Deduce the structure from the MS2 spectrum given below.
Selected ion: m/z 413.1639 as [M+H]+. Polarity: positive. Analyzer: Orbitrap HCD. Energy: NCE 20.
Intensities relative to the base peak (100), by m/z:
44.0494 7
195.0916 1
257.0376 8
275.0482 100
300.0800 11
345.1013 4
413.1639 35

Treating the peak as [M+H]+ leaves a neutral of 413.1639 - 1.0073 = 412.1566 Da.
Taking C21H24N4O3S from the 77 candidates at 5 ppm (-0.7 ppm error, RDBE 12).
How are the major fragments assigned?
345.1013 C16H17N4O3S+, loss of C5H8
300.0800 C15H14N3O2S+, loss of C6H11NO
257.0376 C13H9N2O2S+, loss of C8H16N2O
44.0494 C2H6N+, loss of C19H19N3O3S
Each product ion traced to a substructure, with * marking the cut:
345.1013 *NC(=O)CN(C)S(=O)(=O)c1ccc2nc(-c3ccccc3)[nH]c2c1
300.0800 *CN(C)S(=O)(=O)c1ccc2nc(-c3ccccc3)[nH]c2c1
257.0376 *S(=O)(=O)c1ccc2nc(-c3ccccc3)[nH]c2c1
Our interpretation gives N-CYCLOPENTYL-2-(N-METHYL2-PHENYL-1H-1,3-BENZODIAZOLE-5-SULFONAMIDO)ACETAMIDE (C21H24N4O3S): CN(CC(=O)NC1CCCC1)S(=O)(=O)c1ccc2nc(-c3ccccc3)[nH]c2c1
